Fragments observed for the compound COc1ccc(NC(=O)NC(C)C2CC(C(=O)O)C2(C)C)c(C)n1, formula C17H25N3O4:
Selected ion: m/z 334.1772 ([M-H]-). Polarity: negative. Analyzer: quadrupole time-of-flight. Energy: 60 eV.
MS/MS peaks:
> 30 %:
122.048,170.119
5–30 %:
99.046
≤ 5 %:
71.015,121.039
